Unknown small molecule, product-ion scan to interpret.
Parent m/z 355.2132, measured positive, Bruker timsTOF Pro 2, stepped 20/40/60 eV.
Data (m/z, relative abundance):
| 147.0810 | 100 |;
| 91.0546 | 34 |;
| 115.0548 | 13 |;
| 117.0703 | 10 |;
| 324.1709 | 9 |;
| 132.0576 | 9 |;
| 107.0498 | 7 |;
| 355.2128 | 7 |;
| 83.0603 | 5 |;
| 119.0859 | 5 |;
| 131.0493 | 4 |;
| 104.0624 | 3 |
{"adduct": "[M+H]+", "neutral_mass": "354.2056", "precursor_ion": "C20H27N4O2+", "fragments": "147.0810 C10H11O+, 115.0548 C9H7+, 91.0546 C7H7+", "diagnostic_ions": "91.0546 = benzyl/tropylium", "formula": "C20H26N4O2", "rdbe": "10", "groups": "lactam; methoxy; secondary amine; benzene ring; imidazole", "smiles": "COc1ccccc1C=CCNC1CCC(=O)N(C)C1c1nccn1C"}
